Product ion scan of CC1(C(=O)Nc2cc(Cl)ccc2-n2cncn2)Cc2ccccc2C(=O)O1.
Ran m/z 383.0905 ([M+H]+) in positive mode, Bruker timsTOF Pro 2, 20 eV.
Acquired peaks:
strong (>30%): 161.0607 [C10H9O2+] 189.0555 [C11H9O3+] 195.0440 383.0912 [C19H16ClN4O3+]
medium (5-30%): 145.0659 [C10H9O+]
weak (<5%): 117.0706 [C9H9+] 133.0289 [C8H5O2+] 133.0652 [C9H9O+]
Ion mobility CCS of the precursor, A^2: 183.2
